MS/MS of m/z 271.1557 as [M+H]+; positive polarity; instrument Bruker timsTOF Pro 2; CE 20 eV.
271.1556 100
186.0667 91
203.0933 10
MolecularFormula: C15H18N4O
Best-matching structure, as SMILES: Cc1nnc(-c2ccc(C(=O)NC3CC3(C)C)cc2)[nH]1
